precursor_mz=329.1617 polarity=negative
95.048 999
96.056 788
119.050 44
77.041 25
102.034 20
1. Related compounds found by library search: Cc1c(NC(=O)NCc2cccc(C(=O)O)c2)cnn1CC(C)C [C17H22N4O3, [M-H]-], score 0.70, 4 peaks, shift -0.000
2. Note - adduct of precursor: [M-H]-
3. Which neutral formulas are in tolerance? C17H22N4O3 (-0.6 ppm), C17H25ClF2N2 (+4.7 ppm), C16H27ClN2O3 (-6.2 ppm), C13H26N6S2 (+8.9 ppm); 39 CHNOPSFCl formulas within 10 ppm
4. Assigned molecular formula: C17H22N4O3
5. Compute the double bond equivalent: 9
6. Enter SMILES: CCC(C)n1ncc(NC(=O)NCc2cccc(C(=O)O)c2)c1C
7. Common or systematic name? 3-[({[1-(butan-2-yl)-5-methyl-1H-pyrazol-4-yl]carbamoyl}amino)methyl]benzoic acid
8. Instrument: Bruker timsTOF Pro 2
9. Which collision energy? 60 eV
10. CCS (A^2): 194.4
